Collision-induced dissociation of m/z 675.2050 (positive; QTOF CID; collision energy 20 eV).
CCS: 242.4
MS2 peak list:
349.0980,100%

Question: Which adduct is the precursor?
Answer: [2M+Na]+
Question: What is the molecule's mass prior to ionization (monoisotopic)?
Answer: 326.1078
Question: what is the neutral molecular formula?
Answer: C15H16F2N2O4
Question: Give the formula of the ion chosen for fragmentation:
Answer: C30H32F4N4NaO8+
